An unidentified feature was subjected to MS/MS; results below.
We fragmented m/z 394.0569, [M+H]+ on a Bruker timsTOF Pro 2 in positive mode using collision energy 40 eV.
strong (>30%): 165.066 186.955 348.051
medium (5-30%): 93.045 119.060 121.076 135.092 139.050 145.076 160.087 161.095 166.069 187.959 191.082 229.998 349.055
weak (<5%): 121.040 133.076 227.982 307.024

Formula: C17H17BrFN3O2
Smiles: O=C(O)c1cccc(N2CCN(Cc3cc(Br)ccc3F)CC2)n1
